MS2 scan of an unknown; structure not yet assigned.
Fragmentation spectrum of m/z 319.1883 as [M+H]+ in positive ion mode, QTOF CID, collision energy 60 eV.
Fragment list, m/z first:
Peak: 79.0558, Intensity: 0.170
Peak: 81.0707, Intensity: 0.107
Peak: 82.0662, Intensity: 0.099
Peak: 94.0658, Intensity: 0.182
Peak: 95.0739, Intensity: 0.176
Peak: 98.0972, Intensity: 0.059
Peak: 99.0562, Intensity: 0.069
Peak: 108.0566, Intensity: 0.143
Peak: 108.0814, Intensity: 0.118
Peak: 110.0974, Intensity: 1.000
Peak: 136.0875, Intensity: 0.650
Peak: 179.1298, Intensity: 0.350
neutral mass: 318.1804
precursor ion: C15H23N6O2+
fragments: 179.1298 C9H15N4+, 136.0875 C7H10N3+, 110.0974 C7H12N+, 95.0739 C6H9N+, 94.0658 C6H8N+
formula: C15H22N6O2
rdbe: 8
groups: amide, tertiary amine, piperidine
smiles: c1(C)cc(NC(=O)CCN2CCCC(Cn3cncn3)C2)no1
